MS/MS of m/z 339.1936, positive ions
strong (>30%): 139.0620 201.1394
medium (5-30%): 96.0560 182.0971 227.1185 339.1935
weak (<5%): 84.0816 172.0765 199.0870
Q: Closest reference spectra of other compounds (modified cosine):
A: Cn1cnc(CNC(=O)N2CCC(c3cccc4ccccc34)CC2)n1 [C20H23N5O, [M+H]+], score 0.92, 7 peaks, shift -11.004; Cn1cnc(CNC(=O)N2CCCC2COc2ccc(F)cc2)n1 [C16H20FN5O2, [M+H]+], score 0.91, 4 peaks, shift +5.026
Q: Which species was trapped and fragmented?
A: [M+H]+
Q: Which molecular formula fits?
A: C18H22N6O
Q: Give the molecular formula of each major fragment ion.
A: 227.1185 C14H15N2O+; 201.1394 C13H17N2+; 182.0971 C13H12N+; 139.0620 C5H7N4O+; 96.0560 C4H6N3+; 84.0816 C5H10N+
Q: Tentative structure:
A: Cn1cnc(CNC(=O)N2CCC(c3c[nH]c4ccccc34)CC2)n1
Q: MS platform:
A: Bruker timsTOF Pro 2
Q: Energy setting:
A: 20 eV
Q: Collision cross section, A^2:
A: 188.4
